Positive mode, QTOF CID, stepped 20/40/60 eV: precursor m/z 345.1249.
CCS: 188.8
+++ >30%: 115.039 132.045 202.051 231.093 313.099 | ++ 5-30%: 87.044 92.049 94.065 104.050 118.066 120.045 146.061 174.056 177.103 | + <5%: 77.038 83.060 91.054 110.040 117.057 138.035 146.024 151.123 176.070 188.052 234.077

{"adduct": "[M+H]+", "neutral_mass": "344.1172", "formula": "C18H17FN2O4", "fragments": "313.099 C17H14FN2O3+; 231.093 C13H12FN2O+; 120.045 C7H6NO+; 115.039 C5H7O3+; 104.050 C7H6N+", "rdbe": "11", "smiles": "COC(=O)CCC(=O)Nc1cccc(C(=O)Nc2cccc(F)c2)c1", "name": "methyl 3-({3-[(3-fluorophenyl)carbamoyl]phenyl}carbamoyl)propanoate"}
